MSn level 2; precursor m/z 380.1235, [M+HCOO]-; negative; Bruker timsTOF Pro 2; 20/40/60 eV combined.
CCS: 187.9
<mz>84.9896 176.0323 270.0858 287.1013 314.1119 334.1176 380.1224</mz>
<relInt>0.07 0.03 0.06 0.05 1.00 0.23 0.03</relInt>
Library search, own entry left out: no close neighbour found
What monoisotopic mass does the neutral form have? 335.1257
Best-fit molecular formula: C14H17F4N3O2
Propose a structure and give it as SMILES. O=C(NCCF)NC1CCN(c2cccc(OC(F)(F)F)c2)C1
